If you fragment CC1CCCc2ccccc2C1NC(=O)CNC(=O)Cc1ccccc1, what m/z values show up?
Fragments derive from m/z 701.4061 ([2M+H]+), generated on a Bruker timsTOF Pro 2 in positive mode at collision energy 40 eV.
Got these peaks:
TALL, over 30%: 159.117 [C12H15+], 176.071 [C10H10NO2+], 193.099 [C10H13N2O2+] | MEDIUM, 5 to 30%: 117.071 [C9H9+], 148.076 [C9H10NO+], 193.104 | SHORT, up to 5%: 179.084
CCS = 261.1
